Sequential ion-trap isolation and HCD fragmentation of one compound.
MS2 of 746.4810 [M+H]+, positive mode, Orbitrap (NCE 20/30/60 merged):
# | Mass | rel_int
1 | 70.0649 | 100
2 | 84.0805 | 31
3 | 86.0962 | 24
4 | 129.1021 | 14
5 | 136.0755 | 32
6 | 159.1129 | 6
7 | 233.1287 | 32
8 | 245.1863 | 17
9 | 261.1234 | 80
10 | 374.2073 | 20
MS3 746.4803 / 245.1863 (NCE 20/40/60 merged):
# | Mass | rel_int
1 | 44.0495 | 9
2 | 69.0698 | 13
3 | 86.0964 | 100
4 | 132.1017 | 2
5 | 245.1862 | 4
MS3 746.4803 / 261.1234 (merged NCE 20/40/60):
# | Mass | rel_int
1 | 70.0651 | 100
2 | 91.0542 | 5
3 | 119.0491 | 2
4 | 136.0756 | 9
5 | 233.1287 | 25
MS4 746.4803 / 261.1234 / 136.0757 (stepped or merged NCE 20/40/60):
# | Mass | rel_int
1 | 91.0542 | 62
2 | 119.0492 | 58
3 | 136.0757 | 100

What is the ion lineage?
C38H64N7O8+, minus C26H39N5O5 gives C12H25N2O3+
C38H64N7O8+, minus C24H47N5O5 gives C14H17N2O3+, minus C6H7NO2 gives C8H10NO+
formula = C38H63N7O8
smiles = NCCCCC(N)C(=O)NC(C(=O)N1CCCC1C(=O)NC(Cc1ccc(O)cc1)C(=O)NC(C(=O)NC(CC(C)C)C(=O)O)C(C)CC)C(C)CC
name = Neuromedin N
